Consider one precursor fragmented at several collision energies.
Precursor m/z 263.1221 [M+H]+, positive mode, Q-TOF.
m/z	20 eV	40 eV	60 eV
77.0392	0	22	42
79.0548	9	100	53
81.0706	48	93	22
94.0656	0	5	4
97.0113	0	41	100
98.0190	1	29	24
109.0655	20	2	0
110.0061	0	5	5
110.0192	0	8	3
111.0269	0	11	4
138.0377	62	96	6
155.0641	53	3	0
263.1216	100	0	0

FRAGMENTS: 155.0641 C7H11N2S+; 138.0377 C7H8NS+; 109.0655 C7H9O+; 81.0706 C6H9+; 79.0548 C6H7+; 77.0392 C6H5+
FORMULA: C14H18N2OS
NAME: N-[(4-cyclopropyl-1,3-thiazol-2-yl)methyl]-[1,1'-bi(cyclopropane)]-2-carboxamide
SMILES: O=C(NCc1nc(C2CC2)cs1)C1CC1C1CC1
